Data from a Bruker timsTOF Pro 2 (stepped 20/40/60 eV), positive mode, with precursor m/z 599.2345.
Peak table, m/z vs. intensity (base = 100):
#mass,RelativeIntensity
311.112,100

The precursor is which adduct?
[2M+Na]+
Predicted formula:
C14H16N4O3
